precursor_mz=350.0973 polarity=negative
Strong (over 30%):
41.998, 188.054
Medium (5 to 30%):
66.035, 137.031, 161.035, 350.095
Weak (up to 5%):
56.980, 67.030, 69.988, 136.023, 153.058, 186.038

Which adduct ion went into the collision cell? [M-H]-
What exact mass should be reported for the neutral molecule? 351.1041
What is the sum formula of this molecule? C19H17N3O2S
To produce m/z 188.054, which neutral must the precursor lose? C8H6N2O2
List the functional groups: amide; benzene ring; thiophene
Can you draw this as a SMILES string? NC(=O)c1cccc(NC(=O)c2c(-n3cccc3)sc3c2CCC3)c1
Which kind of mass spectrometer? Orbitrap ID-X, MSn scans merged into one pseudo-MS2
Which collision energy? NCE 20/30/40/60 merged
